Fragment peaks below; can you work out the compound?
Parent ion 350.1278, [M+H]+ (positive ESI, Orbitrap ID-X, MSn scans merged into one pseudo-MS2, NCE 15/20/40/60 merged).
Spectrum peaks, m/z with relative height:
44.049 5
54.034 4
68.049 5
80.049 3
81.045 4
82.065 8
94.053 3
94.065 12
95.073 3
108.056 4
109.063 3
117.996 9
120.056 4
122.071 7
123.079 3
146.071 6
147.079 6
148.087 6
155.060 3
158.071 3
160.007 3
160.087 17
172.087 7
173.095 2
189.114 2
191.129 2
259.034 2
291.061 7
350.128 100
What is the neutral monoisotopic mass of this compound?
349.1209
m/z 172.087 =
C10H10N3+
Which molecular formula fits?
C15H19N5O3S
Elucidated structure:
Cc1noc(C)c1S(=O)(=O)N1CC2CN(c3cnccn3)CC2C1
